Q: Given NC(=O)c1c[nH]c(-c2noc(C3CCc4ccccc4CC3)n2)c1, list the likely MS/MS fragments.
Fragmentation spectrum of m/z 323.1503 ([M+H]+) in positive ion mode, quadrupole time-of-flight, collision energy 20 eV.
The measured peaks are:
big peaks, 30-100%: [145.102 [C11H13+] / 323.151 [C18H19N4O2+]]
mid-size peaks, 5-30%: [151.062 [C6H7N4O+] / 173.097 / 280.145 [C17H18N3O+]]
small peaks, 0-5%: [108.056 [C5H6N3+] / 306.125 [C18H16N3O2+]]
Collision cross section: 192.1
